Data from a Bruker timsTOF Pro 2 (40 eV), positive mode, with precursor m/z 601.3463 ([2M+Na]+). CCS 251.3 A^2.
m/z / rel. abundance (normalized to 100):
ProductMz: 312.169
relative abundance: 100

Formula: C16H23N3O2
